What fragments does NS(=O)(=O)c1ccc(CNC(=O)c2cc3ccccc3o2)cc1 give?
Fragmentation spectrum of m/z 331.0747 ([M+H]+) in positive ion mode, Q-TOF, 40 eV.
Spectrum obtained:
strong (>30%): 106.066 145.029
medium (5-30%): 77.039 89.039 107.050 130.066 156.987
weak (<5%): 79.055 128.993 132.045 144.045 170.027 179.086 207.080 222.091 250.087
CCS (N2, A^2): 182.6
